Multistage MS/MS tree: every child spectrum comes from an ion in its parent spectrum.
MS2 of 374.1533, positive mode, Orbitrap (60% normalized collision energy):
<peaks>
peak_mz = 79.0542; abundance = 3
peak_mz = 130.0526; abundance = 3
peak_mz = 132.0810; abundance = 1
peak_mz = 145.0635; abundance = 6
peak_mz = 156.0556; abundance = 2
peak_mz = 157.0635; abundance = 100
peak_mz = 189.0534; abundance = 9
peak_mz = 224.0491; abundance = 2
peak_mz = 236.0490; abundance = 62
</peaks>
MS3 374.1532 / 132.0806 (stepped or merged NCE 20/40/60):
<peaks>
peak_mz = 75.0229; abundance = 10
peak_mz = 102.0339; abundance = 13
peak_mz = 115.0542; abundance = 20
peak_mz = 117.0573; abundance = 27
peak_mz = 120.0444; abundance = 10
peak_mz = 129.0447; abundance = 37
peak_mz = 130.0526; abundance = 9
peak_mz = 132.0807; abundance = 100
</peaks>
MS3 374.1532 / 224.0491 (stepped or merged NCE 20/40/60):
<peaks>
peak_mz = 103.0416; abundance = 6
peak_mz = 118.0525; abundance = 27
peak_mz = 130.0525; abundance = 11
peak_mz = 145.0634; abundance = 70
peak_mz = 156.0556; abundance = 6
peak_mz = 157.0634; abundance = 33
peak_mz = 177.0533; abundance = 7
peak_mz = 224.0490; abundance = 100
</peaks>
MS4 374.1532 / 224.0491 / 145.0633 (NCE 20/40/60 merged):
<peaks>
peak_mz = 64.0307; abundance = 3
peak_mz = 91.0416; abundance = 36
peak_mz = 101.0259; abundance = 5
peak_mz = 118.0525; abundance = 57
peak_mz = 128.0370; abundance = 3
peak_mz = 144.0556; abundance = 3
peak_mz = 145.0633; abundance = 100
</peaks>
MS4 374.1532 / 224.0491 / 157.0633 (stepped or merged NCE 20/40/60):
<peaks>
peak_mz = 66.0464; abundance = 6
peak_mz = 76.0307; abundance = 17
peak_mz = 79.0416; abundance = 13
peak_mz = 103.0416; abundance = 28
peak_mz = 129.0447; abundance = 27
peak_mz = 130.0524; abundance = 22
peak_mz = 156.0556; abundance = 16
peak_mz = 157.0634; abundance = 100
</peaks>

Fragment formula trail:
C19H24N3O3S+, minus C10H14N2O3S gives C9H10N+
C19H24N3O3S+, minus C10H14O gives C9H10N3O2S+, minus CH3O2S gives C8H7N3+
C19H24N3O3S+, minus C10H14O gives C9H10N3O2S+, minus H3O2S gives C9H7N3+
adduct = [M+H]+
formula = C19H23N3O3S
smiles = CS(=O)(=O)c1ccc2ncnc(N3CC4(CCOCC4)C3C3CC3)c2c1
